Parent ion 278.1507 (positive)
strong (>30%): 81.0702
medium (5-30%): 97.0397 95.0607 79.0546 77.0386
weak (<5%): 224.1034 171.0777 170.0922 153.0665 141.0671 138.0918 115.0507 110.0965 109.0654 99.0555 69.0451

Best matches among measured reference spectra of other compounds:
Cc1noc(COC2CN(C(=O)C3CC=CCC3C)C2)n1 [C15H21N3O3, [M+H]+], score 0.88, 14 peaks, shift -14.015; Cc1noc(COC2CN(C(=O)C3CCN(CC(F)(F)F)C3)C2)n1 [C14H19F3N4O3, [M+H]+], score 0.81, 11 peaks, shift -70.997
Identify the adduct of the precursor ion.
[M+H]+
Formulas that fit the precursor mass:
C11H20FN3O4 (-1.3 ppm), C14H19N3O3 (+2.8 ppm), C12H24NO4P (-3.1 ppm), C8H20N7O2P (+6.5 ppm), C11H23N3O3S (-9.3 ppm); 12 CHNOPSFCl formulas within 10 ppm
Formula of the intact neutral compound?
C14H19N3O3
Annotated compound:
5-({[1-(cyclohex-3-ene-1-carbonyl)azetidin-3-yl]oxy}methyl)-3-methyl-1,2,4-oxadiazole
Connectivity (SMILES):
Cc1noc(COC2CN(C(=O)C3CC=CCC3)C2)n1
Instrument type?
Bruker timsTOF Pro 2
Which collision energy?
40 eV
CCS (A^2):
161.3
